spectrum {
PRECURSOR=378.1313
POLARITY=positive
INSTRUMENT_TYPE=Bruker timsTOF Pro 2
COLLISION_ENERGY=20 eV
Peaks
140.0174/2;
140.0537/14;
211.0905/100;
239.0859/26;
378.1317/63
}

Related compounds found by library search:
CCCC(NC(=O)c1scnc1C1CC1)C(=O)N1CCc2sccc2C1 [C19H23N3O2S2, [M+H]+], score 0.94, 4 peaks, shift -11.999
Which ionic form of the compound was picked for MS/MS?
[M+H]+
Neutral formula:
C18H23N3O2S2
Compound:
2,4-dimethyl-N-(1-oxo-1-{4H,5H,6H,7H-thieno[3,2-c]pyridin-5-yl}pentan-2-yl)-1,3-thiazole-5-carboxamide
Top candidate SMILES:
CCCC(NC(=O)c1sc(C)nc1C)C(=O)N1CCc2sccc2C1
